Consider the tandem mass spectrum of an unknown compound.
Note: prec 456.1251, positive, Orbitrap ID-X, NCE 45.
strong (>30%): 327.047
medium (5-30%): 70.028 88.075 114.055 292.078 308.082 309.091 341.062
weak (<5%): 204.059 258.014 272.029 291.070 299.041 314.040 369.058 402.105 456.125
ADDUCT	[M+H]+
FORMULA	C22H22ClN5O2S
SMILES	Cc1nnc2n1-c1sc(CCC(=O)N3CCOCC3)cc1C(c1ccccc1Cl)=NC2
NAME	Apafant
